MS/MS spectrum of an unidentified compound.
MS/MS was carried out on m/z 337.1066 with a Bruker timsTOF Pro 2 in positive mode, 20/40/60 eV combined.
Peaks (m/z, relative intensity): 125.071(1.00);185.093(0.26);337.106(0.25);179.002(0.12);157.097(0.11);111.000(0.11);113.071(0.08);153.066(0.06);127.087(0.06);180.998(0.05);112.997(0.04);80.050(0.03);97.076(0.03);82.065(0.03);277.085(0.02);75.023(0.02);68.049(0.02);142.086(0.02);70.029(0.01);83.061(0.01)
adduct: [M+H]+
formula: C15H17ClN4O3
smiles: COCC(=O)N1CCN(c2nc(-c3cccc(Cl)c3)no2)CC1
name: 1-{4-[3-(3-chlorophenyl)-1,2,4-oxadiazol-5-yl]piperazin-1-yl}-2-methoxyethan-1-one
